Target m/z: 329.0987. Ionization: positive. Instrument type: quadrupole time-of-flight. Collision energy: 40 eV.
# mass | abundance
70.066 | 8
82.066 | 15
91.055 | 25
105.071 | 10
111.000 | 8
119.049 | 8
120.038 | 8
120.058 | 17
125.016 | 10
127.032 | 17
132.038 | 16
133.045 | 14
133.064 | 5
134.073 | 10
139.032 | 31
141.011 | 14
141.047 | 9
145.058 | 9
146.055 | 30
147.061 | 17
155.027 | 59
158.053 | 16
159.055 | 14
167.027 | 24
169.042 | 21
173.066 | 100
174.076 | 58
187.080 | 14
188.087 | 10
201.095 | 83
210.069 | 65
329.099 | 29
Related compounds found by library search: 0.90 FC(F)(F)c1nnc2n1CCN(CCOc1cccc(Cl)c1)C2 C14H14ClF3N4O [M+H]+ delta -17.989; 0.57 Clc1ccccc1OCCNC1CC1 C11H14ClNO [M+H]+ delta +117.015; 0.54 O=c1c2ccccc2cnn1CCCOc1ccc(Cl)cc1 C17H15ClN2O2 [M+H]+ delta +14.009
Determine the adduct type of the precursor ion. [M+H]+
Formula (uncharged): C14H15ClF2N4O
Which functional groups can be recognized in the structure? tertiary amine, benzene ring, aryl chloride
Compound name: 7-[2-(3-chlorophenoxy)ethyl]-3-(difluoromethyl)-5H,6H,7H,8H-[1,2,4]triazolo[4,3-a]pyrazine
SMILES: FC(F)c1nnc2n1CCN(CCOc1cccc(Cl)c1)C2
